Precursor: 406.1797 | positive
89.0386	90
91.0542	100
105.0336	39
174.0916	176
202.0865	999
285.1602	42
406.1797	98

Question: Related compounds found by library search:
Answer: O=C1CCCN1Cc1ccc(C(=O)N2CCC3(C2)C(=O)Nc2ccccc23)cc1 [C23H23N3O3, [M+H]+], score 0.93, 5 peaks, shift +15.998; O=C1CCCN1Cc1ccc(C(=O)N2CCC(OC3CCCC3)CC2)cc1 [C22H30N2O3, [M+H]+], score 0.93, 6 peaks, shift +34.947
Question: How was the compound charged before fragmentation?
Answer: [M+H]+
Question: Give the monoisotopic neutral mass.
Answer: 405.1722
Question: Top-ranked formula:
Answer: C20H27N3O4S
Question: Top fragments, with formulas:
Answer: 285.1602 C17H21N2O2+, 202.0865 C12H12NO2+, 174.0916 C11H12NO+, 105.0336 C7H5O+, 91.0542 C7H7+, 89.0386 C7H5+
Question: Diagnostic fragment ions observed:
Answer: 105.0336 = benzoyl; 91.0542 = benzyl/tropylium
Question: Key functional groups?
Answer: amide, lactam, sulfonamide, benzene ring, piperidine
Question: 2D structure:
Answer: O=C1CCCN1Cc1ccc(C(=O)N2CCCC(N3CCCS3(=O)=O)C2)cc1
Question: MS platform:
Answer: Orbitrap ID-X
Question: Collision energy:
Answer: NCE 20/30/60 merged
